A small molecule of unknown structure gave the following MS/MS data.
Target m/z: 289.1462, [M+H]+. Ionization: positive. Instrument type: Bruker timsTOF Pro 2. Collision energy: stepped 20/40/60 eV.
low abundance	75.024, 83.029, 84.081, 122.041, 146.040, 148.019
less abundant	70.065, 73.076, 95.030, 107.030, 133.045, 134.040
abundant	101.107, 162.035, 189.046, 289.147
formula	C15H17FN4O
smiles	CN(C(=O)c1c[nH]nc1-c1ccc(F)cc1)C1CCNC1
